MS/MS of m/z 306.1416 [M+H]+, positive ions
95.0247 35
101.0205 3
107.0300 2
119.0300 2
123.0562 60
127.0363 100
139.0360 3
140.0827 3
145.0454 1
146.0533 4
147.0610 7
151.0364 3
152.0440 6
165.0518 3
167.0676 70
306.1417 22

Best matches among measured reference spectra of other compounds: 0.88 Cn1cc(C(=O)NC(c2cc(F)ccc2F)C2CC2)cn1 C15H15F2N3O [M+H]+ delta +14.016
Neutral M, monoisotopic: 305.1340
Molecular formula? C16H17F2N3O
What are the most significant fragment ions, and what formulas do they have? 167.0676 C10H9F2+; 147.0610 C10H8F+; 127.0363 C7H5F2+; 123.0562 C6H7N2O+; 95.0247 C4H3N2O+
Best-matching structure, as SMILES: CCn1cc(C(=O)NC(c2cc(F)ccc2F)C2CC2)cn1
Instrument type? Bruker timsTOF Pro 2
Energy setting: stepped 20/40/60 eV
Collision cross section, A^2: 171.1
